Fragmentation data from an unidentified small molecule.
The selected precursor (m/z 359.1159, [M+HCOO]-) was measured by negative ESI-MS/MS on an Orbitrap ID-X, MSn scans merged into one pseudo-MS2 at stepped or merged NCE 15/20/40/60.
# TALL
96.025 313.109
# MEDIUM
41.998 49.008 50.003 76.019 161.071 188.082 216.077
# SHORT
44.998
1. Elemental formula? C16H15FN4O2
2. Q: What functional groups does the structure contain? amide; lactam; pyridine; aryl fluoride
3. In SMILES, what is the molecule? O=C(NCc1cncc(N2CCCC2=O)c1)c1cncc(F)c1
